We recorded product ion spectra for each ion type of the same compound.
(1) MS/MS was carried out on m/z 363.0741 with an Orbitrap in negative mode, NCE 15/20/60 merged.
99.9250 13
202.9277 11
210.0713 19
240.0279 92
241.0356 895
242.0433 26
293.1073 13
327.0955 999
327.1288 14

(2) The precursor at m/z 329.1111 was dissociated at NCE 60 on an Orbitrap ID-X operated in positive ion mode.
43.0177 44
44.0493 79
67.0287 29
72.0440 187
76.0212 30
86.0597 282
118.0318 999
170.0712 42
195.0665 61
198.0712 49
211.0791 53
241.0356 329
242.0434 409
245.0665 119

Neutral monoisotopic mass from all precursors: 328.1047 from 363.0741 as [M+Cl]-; 328.1038 from 329.1111 as [M+H]+.
FORMULA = C18H17FN2OS
FRAGMENTS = from the [M+Cl]- precursor, 241.0356 C14H8FNS-; 240.0279 C14H7FNS-
SMILES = CC(=O)NCCSc1c(-c2ccc(F)cc2)[nH]c2ccccc12
